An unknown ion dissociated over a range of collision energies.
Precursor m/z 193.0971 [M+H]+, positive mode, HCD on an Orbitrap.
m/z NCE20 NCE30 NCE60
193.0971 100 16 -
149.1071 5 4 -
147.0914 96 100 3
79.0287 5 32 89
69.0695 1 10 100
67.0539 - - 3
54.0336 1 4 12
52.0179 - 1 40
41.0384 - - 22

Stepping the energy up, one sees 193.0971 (C10H13N2O2+) lose its lead to 69.0695 (C5H9+).
Peak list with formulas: 147.0914 C9H11N2+, 79.0287 C4H3N2+, 69.0695 C5H9+, 41.0384 C3H5+. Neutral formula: C10H12N2O2. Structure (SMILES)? O=C(O)c1ccnc(C2CCCC2)n1.
